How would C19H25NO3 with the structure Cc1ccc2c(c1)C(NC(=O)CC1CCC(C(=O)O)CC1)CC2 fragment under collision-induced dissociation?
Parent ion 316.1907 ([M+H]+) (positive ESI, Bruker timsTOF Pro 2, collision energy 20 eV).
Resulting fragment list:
131.086 [100][C10H11+]  140.107 [28][C8H14NO+]  151.077 [3][C9H11O2+]  168.102 [54][C9H14NO2+]  186.113 [8][C9H16NO3+]
316.192 [3][C19H26NO3+]
CCS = 179.2
